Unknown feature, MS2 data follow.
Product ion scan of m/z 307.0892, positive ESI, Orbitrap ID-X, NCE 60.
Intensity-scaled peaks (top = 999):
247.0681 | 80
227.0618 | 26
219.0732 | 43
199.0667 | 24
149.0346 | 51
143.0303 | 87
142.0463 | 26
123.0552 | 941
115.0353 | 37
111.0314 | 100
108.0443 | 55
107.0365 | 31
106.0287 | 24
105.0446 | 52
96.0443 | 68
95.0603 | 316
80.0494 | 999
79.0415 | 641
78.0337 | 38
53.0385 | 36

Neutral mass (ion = [M+H]+): 307.0892 - 1.0073 = 306.0819 Da.
Accurate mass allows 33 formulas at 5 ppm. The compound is C15H12F2N2O3 (+1.1 ppm, 10 rings plus double bonds).
Major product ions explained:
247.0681 C13H9F2N2O+, loss of acetic acid (C2H4O2)
123.0552 C6H7N2O+, loss of C9H6F2O2
95.0603 C5H7N2+, loss of C10H6F2O3
80.0494 C5H6N+, loss of C10H7F2NO3
79.0415 C5H5N+, loss of C10H8F2NO3
Which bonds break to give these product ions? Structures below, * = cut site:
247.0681 *C(NC(=O)c1ccncc1)c1ccc(F)cc1F
123.0552 *NC(=O)c1ccncc1
80.0494 *c1ccncc1
79.0415 *c1ccncc1
The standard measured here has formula C15H12F2N2O3 and structure O=C(O)CC(NC(=O)c1ccncc1)c1ccc(F)cc1F.
